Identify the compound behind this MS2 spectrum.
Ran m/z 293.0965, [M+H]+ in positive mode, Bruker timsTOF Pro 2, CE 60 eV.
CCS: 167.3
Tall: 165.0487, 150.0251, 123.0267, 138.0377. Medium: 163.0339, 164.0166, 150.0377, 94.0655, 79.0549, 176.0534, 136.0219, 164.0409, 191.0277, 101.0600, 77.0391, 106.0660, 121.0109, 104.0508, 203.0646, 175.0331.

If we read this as [M+H]+, the neutral should be 293.0965 - 1.0073 = 292.0892 Da.
Formula: C14H16N2O3S, +3.6 ppm, RDBE 8 (one of 49 candidates at 10 ppm).
Peak-by-peak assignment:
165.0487 C8H9N2S+, loss of C6H8O3
163.0339 C8H7N2S+, loss of C6H10O3
150.0377 C8H8NS+, loss of C6H9NO3
150.0251 C7H6N2S+, loss of C7H11O3
94.0655 C6H8N+, loss of C8H9NO3S
The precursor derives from rac-(2R,3R)-3-methyl-N-(6-methyl-1,3-benzothiazol-2-yl)-1,4-dioxane-2-carboxamide (C14H16N2O3S), SMILES Cc1ccc2nc(NC(=O)C3OCCOC3C)sc2c1.
